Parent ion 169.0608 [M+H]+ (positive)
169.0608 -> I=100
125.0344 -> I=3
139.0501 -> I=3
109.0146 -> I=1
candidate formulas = C7H8N2O3 (+0.2 ppm), C5H10F2N2S (+1.5 ppm)
formula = C7H8N2O3
groups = carboxylic acid; imidazole
smiles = O=C(O)c1cnc2n1CCOC2
instrument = Orbitrap ID-X
collision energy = 20% (normalized)
